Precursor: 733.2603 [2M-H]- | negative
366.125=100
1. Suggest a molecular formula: C20H18FN3O3
2. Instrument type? Bruker timsTOF Pro 2
3. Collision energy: 40 eV
4. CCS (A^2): 249.1
